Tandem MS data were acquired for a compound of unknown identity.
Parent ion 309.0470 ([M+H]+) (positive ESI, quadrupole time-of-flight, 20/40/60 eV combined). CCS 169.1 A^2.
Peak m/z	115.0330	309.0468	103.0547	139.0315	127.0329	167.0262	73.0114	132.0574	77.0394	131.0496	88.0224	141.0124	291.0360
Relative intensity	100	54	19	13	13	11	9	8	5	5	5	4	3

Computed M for [M+H]+: 309.0470 - 1.0073 = 308.0397
88 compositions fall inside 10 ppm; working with C14H13ClN2O2S (+3.6 ppm; RDBE 9).
Explained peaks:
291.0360 C14H12ClN2OS+, loss of water (H2O)
167.0262 C9H8ClO+, loss of C5H6N2OS
141.0124 C5H5N2OS+, loss of C9H9ClO
139.0315 C8H8Cl+, loss of C6H6N2O2S
131.0496 C9H7O+, loss of C5H7ClN2OS
127.0329 C5H7N2S+, loss of C9H7ClO2
115.0330 C4H7N2S+, loss of C10H7ClO2
103.0547 C8H7+, loss of C6H7ClN2O2S
77.0394 C6H5+, loss of C8H9ClN2O2S; phenyl
This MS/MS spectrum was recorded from Cc1cnc(NC(=O)C2COc3ccc(Cl)cc3C2)s1, which has the formula C14H13ClN2O2S.
